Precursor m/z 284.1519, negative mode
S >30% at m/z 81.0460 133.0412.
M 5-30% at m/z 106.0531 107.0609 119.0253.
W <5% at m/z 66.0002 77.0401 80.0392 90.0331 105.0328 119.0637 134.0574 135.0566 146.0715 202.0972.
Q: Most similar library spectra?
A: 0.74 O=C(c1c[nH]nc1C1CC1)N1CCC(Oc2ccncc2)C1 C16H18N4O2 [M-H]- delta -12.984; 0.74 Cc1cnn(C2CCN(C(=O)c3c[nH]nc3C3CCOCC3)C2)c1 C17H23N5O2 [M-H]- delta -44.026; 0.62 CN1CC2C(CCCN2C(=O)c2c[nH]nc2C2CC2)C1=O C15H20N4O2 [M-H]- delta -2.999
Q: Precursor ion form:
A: [M-H]-
Q: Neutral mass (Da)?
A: 285.1590
Q: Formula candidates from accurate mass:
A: C15H19N5O (+0.8 ppm), C13H24N3O2P (-5.0 ppm), C8H24N5O4P (+9.1 ppm); 15 CHNOPSFCl formulas within 10 ppm
Q: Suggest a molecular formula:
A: C15H19N5O
Q: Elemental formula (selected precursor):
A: C15H18N5O-
Q: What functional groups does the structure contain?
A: amide; pyrrolidine; pyrazole
Q: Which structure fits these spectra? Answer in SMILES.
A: Cc1cnn(C2CCN(C(=O)c3c[nH]nc3C3CC3)C2)c1
Q: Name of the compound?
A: 1-[1-(3-cyclopropyl-1H-pyrazole-4-carbonyl)pyrrolidin-3-yl]-4-methyl-1H-pyrazole
Q: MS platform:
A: Bruker timsTOF Pro 2
Q: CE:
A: 60 eV
Q: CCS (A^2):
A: 172.7
